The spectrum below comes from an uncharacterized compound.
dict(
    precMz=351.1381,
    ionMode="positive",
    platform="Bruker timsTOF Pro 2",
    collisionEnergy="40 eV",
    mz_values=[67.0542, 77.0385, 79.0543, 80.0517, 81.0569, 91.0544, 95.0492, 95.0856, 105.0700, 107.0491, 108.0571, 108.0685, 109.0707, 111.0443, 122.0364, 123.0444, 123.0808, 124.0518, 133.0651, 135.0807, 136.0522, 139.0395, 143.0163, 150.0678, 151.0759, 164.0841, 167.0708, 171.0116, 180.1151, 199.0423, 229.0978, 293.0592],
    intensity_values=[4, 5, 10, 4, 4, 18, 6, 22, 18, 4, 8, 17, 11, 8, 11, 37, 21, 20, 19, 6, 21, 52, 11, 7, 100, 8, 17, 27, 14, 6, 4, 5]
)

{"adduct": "[M+H]+", "fragments": "180.1151 C11H16O2+; 164.0841 C10H12O2+; 151.0759 C9H11O2+; 150.0678 C9H10O2+; 133.0651 C9H9O+; 123.0808 C8H11O+; 108.0685 C6H8N2+; 105.0700 C8H9+", "diagnostic_ions": "77.0385 = phenyl", "formula": "C17H22N2O4S", "rdbe": "8", "groups": "aniline nitrogen; sulfonamide; benzene ring; pyridine", "smiles": "CCOc1cc(S(=O)(=O)Nc2cccc(C)n2)c(OCC)cc1C"}
